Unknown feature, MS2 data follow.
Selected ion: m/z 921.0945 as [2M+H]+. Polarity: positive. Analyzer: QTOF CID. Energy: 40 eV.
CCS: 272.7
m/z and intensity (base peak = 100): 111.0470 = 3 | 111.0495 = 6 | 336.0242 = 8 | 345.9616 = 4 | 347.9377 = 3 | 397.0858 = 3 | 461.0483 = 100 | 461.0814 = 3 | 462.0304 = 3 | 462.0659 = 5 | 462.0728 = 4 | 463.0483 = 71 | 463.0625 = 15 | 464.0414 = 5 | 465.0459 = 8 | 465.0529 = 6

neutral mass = 460.0427
formula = C19H19Cl2FN2O4S
smiles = CC1CN(C(=O)c2cc(S(=O)(=O)Nc3ccccc3F)c(Cl)cc2Cl)CC(C)O1
